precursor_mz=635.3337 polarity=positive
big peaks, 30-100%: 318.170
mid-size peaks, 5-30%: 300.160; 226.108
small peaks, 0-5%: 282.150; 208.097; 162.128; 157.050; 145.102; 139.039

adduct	[2M+H]+
neutral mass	317.1627
formula	C18H23NO4
fragments	318.170 C18H24NO4+; 300.160 C18H22NO3+; 282.150 C18H20NO2+; 226.108 C11H16NO4+; 157.050 C7H9O4+
rdbe	8
smiles	Cc1ccccc1C1CCCN1C(=O)C1=CC(O)C(O)C(O)C1
instrument	Bruker timsTOF Pro 2
collision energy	40 eV
ccs	241.1
